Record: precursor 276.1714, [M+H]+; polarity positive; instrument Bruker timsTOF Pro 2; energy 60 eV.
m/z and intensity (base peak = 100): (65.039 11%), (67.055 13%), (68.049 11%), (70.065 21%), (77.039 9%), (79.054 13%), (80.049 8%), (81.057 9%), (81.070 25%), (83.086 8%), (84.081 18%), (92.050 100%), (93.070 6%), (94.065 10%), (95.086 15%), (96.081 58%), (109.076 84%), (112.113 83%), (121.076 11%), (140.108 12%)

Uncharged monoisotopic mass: 275.1634. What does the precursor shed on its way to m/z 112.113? C8H8N2O2. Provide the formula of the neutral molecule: C15H21N3O2. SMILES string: Cc1cccc(NC(=O)CN2CCCCCCC2=O)n1. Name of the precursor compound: N-(6-methylpyridin-2-yl)-2-(2-oxoazocan-1-yl)acetamide.
